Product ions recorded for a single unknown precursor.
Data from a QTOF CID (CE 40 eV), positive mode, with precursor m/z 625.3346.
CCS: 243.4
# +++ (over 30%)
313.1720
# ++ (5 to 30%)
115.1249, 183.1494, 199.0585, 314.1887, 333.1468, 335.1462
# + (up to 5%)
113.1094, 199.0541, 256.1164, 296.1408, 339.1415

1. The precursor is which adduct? [2M+H]+
2. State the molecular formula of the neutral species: C16H22F2N2O2
3. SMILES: CC1CN(C(=O)CCCOc2ccc(F)cc2F)CC(C)N1
